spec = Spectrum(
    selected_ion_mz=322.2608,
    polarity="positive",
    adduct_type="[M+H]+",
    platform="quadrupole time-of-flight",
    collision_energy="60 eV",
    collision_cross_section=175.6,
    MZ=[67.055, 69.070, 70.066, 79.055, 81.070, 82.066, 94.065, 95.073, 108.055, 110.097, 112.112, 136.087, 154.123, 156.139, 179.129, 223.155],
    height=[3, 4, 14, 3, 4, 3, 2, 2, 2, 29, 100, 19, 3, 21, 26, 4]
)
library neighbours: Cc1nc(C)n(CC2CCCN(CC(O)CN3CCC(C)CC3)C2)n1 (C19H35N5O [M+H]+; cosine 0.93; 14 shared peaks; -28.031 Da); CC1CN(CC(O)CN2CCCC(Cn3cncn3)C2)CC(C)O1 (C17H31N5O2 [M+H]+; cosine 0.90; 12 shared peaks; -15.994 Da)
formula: C17H31N5O
smiles: CC1CCN(CC(O)CN2CCCC(Cn3cncn3)C2)CC1
